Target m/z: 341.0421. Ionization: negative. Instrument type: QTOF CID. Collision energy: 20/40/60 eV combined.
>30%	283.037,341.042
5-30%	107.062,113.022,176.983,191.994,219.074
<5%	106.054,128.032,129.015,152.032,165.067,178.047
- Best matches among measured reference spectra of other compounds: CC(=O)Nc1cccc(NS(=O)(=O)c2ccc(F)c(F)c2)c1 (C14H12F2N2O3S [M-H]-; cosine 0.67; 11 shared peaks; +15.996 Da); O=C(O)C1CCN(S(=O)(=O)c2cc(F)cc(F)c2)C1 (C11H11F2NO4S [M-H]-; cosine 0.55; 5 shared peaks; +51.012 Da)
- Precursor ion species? [M-H]-
- Elemental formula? C14H12F2N2O4S
- Major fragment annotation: 283.037 C12H9F2N2O2S-, 191.994 C6H4F2NO2S-, 176.983 C6H3F2O2S-, 113.022 C6H3F2-, 107.062 C6H7N2-
- Total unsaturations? 9
- What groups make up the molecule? amide; alcohol; aniline nitrogen; sulfonamide; benzene ring; aryl fluoride
- SMILES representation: c1(F)cc(S(=O)(=O)Nc2cccc(NC(=O)CO)c2)ccc1F
